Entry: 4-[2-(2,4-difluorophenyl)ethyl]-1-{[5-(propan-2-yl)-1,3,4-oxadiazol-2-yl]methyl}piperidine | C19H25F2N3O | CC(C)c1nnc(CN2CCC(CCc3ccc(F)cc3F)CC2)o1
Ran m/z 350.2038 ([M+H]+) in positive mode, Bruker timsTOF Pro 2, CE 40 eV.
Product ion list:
#Peak m/z | relative abundance % | label
70.065 | 6 | C4H8N+
127.036 | 14 | C7H5F2+
238.141 | 100 | C14H18F2N+
